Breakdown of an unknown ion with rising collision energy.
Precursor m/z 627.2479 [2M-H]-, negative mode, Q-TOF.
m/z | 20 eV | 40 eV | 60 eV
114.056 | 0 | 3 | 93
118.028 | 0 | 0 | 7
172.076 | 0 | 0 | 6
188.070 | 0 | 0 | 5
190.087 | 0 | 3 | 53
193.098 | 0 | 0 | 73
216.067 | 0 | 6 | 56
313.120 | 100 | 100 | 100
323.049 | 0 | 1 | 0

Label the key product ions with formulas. 313.120 C17H17N2O4-, 216.067 C12H10NO3-, 193.098 C10H13N2O2-, 190.087 C11H12NO2-. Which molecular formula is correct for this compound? C17H18N2O4. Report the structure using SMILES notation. O=C(NCc1ccoc1)C1CCCN1C(=O)c1ccccc1O.
